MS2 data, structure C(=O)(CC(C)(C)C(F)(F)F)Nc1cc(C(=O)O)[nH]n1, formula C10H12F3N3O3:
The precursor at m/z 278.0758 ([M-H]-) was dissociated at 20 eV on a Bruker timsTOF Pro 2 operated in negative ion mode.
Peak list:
strong (>30%): 193.059 234.086 [C9H11F3N3O-] 278.076 [C10H11F3N3O3-]
medium (5-30%): 82.042 168.065 [C6H9F3NO-]
weak (<5%): 65.015 151.037 [C6H6F3O-]
Ion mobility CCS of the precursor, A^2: 154.0
